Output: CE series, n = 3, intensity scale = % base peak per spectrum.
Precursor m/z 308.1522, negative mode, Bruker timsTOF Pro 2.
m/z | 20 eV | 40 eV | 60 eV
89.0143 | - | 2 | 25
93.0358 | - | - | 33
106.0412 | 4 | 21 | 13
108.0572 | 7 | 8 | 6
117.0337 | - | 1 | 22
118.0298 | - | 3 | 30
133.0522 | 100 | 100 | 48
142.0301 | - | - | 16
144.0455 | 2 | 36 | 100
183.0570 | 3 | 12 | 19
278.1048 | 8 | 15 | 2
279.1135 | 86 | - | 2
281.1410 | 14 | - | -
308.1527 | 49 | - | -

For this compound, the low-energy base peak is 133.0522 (C6H5N4-) and the high-energy base peak is 144.0455 (C9H6NO-).
Question: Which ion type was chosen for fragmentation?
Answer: [M-H]-
Question: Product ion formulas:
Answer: 281.1410 C16H17N4O-, 279.1135 C15H13N5O-, 278.1048 C15H12N5O-, 144.0455 C9H6NO-, 133.0522 C6H5N4-, 117.0337 C8H5O-, 93.0358 C6H5O-
Question: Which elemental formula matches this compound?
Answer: C17H19N5O
Question: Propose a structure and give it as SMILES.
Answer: CCOc1ccc(C2CC2Nc2ccc3nnc(C)n3n2)cc1
